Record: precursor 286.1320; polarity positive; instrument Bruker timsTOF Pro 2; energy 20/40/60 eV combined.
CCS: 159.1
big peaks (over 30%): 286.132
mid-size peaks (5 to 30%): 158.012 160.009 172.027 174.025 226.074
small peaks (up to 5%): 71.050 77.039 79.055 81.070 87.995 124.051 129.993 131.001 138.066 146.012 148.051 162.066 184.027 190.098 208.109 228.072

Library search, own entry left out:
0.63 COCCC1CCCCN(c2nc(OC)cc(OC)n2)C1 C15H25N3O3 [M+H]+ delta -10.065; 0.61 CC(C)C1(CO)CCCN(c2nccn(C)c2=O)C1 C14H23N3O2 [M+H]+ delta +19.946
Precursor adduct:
[M+H]+
Assigned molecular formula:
C13H20ClN3O2
Main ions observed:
226.074 C10H13ClN3O+, 172.027 C6H7ClN3O+, 158.012 C5H5ClN3O+, 146.012 C4H5ClN3O+
How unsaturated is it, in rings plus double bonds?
5
Which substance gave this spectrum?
4-chloro-5-(4-propoxyazepan-1-yl)-2,3-dihydropyridazin-3-one
Structure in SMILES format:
CCCOC1CCCN(c2cn[nH]c(=O)c2Cl)CC1
